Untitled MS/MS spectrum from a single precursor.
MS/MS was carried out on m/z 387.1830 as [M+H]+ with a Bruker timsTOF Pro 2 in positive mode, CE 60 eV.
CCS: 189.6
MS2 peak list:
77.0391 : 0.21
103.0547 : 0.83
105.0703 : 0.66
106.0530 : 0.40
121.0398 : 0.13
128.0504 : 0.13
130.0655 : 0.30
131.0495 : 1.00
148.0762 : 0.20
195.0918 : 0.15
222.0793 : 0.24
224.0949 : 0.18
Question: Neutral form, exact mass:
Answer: 386.1743
Question: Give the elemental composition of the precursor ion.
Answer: C23H23N4O2+
Question: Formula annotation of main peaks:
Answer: 222.0793 C14H10N2O+; 148.0762 C9H10NO+; 131.0495 C9H7O+; 130.0655 C9H8N+; 106.0530 C6H6N2+; 105.0703 C8H9+; 103.0547 C8H7+; 77.0391 C6H5+
Question: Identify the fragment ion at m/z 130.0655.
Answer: C9H8N+
Question: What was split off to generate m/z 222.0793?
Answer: C9H13N2O
Question: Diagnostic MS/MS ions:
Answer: 77.0391 = phenyl
Question: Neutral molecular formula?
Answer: C23H22N4O2
Question: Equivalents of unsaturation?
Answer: 15
Question: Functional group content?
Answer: amide, aniline nitrogen, benzene ring, pyridine
Question: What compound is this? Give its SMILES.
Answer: NC(=O)c1cccc(CCNc2ccc(C(=O)N3CCc4ccccc43)cn2)c1
